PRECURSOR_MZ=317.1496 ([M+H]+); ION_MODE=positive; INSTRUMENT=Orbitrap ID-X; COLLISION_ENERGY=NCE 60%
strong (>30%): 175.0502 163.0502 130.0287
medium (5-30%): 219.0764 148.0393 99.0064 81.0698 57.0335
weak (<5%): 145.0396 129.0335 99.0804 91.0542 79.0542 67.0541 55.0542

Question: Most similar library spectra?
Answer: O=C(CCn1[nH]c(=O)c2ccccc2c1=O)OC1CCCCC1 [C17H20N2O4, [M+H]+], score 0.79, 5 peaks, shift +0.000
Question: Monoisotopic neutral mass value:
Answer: 316.1423
Question: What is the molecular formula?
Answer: C17H20N2O4
Question: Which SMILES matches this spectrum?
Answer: O=c1[nH]n(CC2COC3(CCCCC3)O2)c(=O)c2ccccc12
